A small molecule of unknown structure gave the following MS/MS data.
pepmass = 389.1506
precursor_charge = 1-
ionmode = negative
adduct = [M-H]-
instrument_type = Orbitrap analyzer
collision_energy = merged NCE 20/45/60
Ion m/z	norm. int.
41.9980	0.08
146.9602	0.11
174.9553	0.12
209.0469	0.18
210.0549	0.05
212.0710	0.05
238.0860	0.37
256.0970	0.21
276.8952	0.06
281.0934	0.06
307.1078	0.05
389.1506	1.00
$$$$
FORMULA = C23H22N2O4
GROUPS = amide, lactam, benzene ring, furan
SMILES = N1(CC)C(=O)c2ccccc2Oc2ccc(C(=O)NC(C)Cc3ccco3)cc21
NAME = 10-ETHYL-N-[1-(2-FURYL)-2-PROPANYL]-11-OXO-10,11-DIHYDRODIBENZO[B,F][1,4]OXAZEPINE-8-CARBOXAMIDE
